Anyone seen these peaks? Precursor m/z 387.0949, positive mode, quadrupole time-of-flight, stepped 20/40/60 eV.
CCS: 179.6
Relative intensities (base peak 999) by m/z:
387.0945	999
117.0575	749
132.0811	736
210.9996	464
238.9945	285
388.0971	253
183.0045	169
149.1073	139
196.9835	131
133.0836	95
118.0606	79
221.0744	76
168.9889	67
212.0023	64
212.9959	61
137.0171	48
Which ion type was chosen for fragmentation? [M+H]+. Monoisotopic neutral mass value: 386.0871. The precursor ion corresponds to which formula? C18H19N4O2S2+. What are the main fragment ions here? 238.9945 C9H7N2O2S2+; 210.9996 C8H7N2OS2+; 183.0045 C7H7N2S2+; 132.0811 C9H10N+; 117.0575 C8H7N+. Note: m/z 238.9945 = C9H7N2O2S2+. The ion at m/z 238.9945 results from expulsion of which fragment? C9H12N2. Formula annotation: C18H18N4O2S2. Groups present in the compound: amide, thioether, pyridine, thiazole, pyrimidine. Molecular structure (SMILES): O=C(CSCc1cc(=O)n2ccsc2n1)NCC1(c2ccccn2)CC1.
